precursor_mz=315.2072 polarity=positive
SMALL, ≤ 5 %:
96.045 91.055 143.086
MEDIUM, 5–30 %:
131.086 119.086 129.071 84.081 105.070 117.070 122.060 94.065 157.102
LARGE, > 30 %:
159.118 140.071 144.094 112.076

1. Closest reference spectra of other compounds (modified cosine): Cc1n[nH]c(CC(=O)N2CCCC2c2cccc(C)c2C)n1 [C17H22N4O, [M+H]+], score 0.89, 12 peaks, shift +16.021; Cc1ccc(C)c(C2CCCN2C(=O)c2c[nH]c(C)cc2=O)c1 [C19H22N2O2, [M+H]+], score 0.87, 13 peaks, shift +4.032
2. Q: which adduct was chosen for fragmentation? [M+H]+
3. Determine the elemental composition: C19H26N2O2
4. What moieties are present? amide; lactam; benzene ring; pyrrolidine
5. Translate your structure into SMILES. Cc1ccc(C2CCCN2C(=O)C2CCN(C)C(=O)C2)cc1C
6. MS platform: Bruker timsTOF Pro 2
7. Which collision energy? 40 eV
8. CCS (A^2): 179.3
